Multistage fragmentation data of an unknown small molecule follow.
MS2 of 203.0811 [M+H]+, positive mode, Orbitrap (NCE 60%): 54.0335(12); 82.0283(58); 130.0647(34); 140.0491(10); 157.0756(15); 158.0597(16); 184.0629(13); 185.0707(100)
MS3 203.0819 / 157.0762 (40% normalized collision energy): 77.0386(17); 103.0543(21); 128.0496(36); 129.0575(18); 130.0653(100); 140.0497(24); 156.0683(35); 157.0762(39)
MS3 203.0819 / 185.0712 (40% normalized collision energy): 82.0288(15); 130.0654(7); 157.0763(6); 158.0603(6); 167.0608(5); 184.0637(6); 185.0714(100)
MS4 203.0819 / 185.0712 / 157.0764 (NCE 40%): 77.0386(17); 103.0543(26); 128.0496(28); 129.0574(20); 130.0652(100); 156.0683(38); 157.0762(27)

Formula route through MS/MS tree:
C11H11N2O2+, minus CH2O2 gives C10H9N2+
C11H11N2O2+, minus H2O gives C11H9N2O+, minus CO gives C10H9N2+
FORMULA: C11H10N2O2
NAME: Vasicinone
SMILES: O=c1c2ccccc2nc2n1CCC2O
REPORTED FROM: Justicia adhatoda, Peganum harmala and 6 more
